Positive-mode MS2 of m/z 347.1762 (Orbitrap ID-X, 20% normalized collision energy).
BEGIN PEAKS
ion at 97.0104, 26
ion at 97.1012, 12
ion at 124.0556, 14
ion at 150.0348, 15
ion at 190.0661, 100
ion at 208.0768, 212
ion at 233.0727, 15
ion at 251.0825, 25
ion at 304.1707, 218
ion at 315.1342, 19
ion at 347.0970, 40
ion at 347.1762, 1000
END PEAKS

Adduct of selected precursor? [M+H]+. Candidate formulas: C19H23FN2O3 (-1.0 ppm), C20H27O3P (-2.5 ppm), C10H26N4O9 (-3.0 ppm); 28 CHNOPSFCl formulas within 5 ppm. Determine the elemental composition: C19H23FN2O3. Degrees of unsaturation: 9. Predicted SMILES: CC1=C(C(=O)OCC2CCCCC2)C(c2ccccc2F)NC(=O)N1. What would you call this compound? cyclohexylmethyl 4-(2-fluorophenyl)-6-methyl-2-oxo-1,2,3,4-tetrahydro-5-pyrimidinecarboxylate.
